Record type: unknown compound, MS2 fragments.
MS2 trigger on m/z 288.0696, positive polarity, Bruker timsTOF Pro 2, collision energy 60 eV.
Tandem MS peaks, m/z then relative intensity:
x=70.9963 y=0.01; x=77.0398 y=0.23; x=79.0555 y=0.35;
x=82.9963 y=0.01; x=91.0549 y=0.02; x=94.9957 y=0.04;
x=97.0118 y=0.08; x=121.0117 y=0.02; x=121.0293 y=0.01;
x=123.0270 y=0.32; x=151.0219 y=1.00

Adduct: [M+H]+
Formula: C15H13NO3S
Smiles: O=C(O)c1cccc(NC(=O)c2cc3c(s2)CCC3)c1
Name: 3-{4H,5H,6H-cyclopenta[b]thiophene-2-amido}benzoic acid
